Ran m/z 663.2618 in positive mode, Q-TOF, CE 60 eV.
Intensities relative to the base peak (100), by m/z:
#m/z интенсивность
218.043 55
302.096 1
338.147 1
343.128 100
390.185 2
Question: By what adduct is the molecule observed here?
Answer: [2M+Na]+
Question: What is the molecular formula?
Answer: C16H20N2O5
Question: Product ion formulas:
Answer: 218.043 C9H9NNaO4+
Question: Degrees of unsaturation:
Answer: 8
Question: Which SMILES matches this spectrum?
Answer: O=C(O)CC1CCCCN1C(=O)c1coc2c1C(=O)NCCC2
